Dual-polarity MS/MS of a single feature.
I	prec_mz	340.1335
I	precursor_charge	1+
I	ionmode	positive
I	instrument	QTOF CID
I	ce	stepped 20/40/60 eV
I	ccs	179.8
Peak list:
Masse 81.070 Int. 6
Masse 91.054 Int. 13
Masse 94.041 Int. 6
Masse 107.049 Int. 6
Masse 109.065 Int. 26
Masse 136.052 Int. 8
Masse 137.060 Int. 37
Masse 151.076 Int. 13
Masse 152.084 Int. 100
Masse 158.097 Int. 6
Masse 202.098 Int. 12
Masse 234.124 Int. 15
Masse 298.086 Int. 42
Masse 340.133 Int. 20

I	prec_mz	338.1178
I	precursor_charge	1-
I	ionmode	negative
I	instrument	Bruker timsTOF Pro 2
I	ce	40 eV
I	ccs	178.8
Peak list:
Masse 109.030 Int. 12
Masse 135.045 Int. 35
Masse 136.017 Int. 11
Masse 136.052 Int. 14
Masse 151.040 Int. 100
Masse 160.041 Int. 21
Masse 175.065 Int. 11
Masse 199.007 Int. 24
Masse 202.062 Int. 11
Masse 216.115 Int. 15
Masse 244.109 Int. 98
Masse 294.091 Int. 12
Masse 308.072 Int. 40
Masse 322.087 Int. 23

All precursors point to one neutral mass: 339.1262 from 340.1335 as [M+H]+, 339.1251 from 338.1178 as [M-H]-.
What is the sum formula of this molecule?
C15H21N3O4S
Product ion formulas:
from the [M+H]+ precursor, 298.086 C12H16N3O4S+, 151.076 C9H11O2+, 137.060 C8H9O2+, 109.065 C7H9O+, 91.054 C7H7+
Give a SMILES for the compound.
COc1cc(C)c(S(=O)(=O)Nc2ccnn2C(C)C)cc1OC
